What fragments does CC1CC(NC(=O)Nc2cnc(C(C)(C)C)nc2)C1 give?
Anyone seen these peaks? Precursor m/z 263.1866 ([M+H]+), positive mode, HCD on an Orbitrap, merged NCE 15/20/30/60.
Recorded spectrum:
263.1866 100%
178.0975 53%
163.0737 20%
137.0945 13%
57.0697 12%
152.1180 12%
122.0346 6%
86.0963 5%
